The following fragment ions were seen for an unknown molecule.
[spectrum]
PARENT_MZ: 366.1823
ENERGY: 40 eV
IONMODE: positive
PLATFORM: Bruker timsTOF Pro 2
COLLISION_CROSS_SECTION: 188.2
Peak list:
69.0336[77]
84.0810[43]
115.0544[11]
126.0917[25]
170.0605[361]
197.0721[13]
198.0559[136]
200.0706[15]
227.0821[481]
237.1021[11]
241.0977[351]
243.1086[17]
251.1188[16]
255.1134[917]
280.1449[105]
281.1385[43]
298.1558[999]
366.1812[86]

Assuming [M+H]+, what neutral mass results? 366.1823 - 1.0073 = 365.1750 Da.
The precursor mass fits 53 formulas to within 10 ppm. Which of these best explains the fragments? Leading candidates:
C14H23N9OS +1.1 ppm, 98%
C21H23N3O3 +3.0 ppm, 98%
C15H24N7O2P +5.8 ppm, 98%
Candidate C21H23N3O3 preferred (+3.0 ppm, RDBE 12); candidates such as C14H23N9OS achieve the same coverage only with more heteroatom kinds.
How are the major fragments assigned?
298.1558 C17H20N3O2+, loss of C4H4O
280.1449 C17H18N3O+, loss of C4H6O2
255.1134 C15H15N2O2+, loss of C6H9NO
241.0977 C14H13N2O2+, loss of C7H11NO
227.0821 C13H11N2O2+, loss of C8H13NO
198.0559 C12H8NO2+, loss of C9H16N2O
170.0605 C11H8NO+, loss of C10H16N2O2
Structural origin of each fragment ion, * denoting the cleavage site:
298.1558 *N1CCCN(C(=O)c2cc(Oc3ccccc3)ccn2)CC1
198.0559 *C(=O)c1cc(Oc2ccccc2)ccn1
170.0605 *c1cc(Oc2ccccc2)ccn1
The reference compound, C(=O)(c1cc(Oc2ccccc2)ccn1)N1CCCN(C(=O)C2CC2)CC1, has the formula C21H23N3O3.
